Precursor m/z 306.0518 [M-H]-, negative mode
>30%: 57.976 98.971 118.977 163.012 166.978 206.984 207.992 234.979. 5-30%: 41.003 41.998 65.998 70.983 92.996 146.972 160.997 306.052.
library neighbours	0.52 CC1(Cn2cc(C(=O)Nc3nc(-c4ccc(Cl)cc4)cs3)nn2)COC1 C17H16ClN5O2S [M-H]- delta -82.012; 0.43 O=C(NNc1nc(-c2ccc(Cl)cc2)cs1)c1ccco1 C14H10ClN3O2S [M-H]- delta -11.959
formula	C11H12F3N3O2S
precursor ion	C11H11F3N3O2S-
diagnostic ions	41.998 = cyanate
smiles	O=C(CSc1nc(=O)cc(C(F)(F)F)[nH]1)N1CCCC1
instrument	Orbitrap ID-X, MSn scans merged into one pseudo-MS2
collision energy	NCE 20/30/40/60 merged
